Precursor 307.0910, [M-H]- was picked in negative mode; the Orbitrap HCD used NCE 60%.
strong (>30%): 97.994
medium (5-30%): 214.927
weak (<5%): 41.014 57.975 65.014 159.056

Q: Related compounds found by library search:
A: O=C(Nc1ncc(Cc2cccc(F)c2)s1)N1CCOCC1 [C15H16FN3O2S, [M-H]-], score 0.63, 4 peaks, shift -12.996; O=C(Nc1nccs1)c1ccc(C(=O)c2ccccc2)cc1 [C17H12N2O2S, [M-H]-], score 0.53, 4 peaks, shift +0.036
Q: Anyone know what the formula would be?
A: C18H16N2OS
Q: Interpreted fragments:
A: 97.994 C3H2N2S-
Q: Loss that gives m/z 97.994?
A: C15H13O
Q: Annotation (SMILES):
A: O=C(Cc1ccccc1)Nc1ncc(Cc2ccccc2)s1
